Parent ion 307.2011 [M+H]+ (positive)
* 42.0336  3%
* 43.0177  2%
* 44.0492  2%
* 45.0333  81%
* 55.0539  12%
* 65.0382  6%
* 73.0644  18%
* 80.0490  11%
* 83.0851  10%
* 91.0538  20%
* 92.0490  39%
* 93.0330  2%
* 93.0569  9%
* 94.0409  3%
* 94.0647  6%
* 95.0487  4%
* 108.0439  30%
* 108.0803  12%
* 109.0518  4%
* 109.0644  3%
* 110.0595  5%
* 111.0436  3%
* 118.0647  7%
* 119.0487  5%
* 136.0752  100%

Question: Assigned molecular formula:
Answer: C17H26N2O3
Question: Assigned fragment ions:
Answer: 136.0752 C8H10NO+, 108.0803 C7H10N+, 108.0439 C6H6NO+, 92.0490 C6H6N+, 91.0538 C7H7+, 73.0644 C4H9O+, 55.0539 C4H7+, 45.0333 C2H5O+
Question: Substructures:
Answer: urea, benzene ring
Question: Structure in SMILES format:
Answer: O=C(Nc1ccccc1OCCOCC)NC1CCCCC1
Question: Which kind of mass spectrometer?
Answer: Orbitrap ID-X
Question: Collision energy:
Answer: NCE 60%
